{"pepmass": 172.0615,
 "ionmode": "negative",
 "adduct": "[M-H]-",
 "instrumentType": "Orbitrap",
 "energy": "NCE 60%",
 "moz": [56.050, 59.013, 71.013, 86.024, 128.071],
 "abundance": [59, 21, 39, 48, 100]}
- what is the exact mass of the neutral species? 173.0688
- Formula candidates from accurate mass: C7H11NO4 (-0.2 ppm)
- Elemental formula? C7H11NO4
- Proposed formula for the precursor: C7H10NO4-
- List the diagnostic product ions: 59.013 = acetate or sugar cross-ring ion
- SMILES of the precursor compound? NC1(C(=O)O)CCC(C(=O)O)C1
- Identified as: trans-ACPD
